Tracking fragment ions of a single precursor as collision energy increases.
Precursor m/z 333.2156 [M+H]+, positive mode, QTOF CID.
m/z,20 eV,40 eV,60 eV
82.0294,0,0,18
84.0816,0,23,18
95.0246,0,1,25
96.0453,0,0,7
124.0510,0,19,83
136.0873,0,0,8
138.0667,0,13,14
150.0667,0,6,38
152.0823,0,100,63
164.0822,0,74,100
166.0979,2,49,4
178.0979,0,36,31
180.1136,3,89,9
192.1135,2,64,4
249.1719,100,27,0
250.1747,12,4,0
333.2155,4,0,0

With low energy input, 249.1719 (C13H21N4O+) is the prominent product ion; with high energy input, 164.0822 (C8H10N3O+) is.
1. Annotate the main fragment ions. 249.1719 C13H21N4O+; 192.1135 C10H14N3O+; 180.1136 C9H14N3O+; 178.0979 C9H12N3O+; 166.0979 C8H12N3O+; 164.0822 C8H10N3O+; 152.0823 C7H10N3O+; 150.0667 C7H8N3O+
2. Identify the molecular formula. C15H24N8O
3. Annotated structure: CCOc1ccnc(N2CCCN(C(C)c3nnnn3C)CC2)n1
4. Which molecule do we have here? 1-(4-ethoxypyrimidin-2-yl)-4-[1-(1-methyl-1H-1,2,3,4-tetrazol-5-yl)ethyl]-1,4-diazepane
